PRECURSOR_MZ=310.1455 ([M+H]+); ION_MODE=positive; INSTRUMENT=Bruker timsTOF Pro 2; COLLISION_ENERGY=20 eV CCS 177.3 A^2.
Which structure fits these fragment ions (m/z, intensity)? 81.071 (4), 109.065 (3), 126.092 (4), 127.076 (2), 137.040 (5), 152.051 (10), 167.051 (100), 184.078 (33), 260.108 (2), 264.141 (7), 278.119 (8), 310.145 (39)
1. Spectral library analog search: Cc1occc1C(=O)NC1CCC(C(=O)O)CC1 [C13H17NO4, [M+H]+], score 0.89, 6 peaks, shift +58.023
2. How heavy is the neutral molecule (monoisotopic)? 309.1376
3. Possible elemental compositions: C9H20FN7O2S (-0.3 ppm), C16H20FNO4 (+1.9 ppm), C11H21ClFN5O2 (+4.7 ppm), C11H23N3O5S (+7.7 ppm), C14H20ClN5O (+8.4 ppm); 31 CHNOPSFCl formulas within 10 ppm
4. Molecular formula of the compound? C16H20FNO4
5. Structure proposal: COCc1cc(C(=O)NC2CCC(C(=O)O)CC2)ccc1F
